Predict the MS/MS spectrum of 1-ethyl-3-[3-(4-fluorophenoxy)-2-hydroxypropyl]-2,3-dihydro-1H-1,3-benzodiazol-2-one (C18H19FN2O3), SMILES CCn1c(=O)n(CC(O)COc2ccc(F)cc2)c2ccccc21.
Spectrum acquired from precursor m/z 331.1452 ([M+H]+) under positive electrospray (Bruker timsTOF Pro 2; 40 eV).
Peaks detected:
{"masses": [95.0298, 103.0549, 119.0611, 123.0613, 130.0658, 133.0452, 135.0557, 147.0563, 147.0927, 151.0563, 163.0870, 173.0716, 175.0876, 191.0825, 201.1032, 219.1141],
 "heights": [3, 10, 17, 9, 5, 5, 5, 20, 3, 8, 8, 13, 100, 4, 11, 11],
 "ion": ["C6H4F+", "", "", "C8H8F+", "", "C9H6F+", "C7H7N2O+", "", "", "C9H8FO+", "C9H11N2O+", "", "", "", "", ""]}
